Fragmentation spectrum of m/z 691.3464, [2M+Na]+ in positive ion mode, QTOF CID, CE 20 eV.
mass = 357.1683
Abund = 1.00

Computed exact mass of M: 334.1794
Deduce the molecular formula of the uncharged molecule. C20H22N4O
Annotate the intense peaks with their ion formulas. 357.1683 C20H22N4NaO+
